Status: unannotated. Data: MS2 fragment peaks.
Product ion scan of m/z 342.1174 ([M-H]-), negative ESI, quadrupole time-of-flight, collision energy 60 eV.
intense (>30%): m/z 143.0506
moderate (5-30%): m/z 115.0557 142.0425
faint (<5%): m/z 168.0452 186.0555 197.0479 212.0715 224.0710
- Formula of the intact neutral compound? C19H21NO3S
- Which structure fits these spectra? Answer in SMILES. O=C(NC1CCOC2(CCSC2)C1)c1cc(O)c2ccccc2c1
- Exam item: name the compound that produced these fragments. 4-hydroxy-N-{6-oxa-2-thiaspiro[4.5]decan-9-yl}naphthalene-2-carboxamide
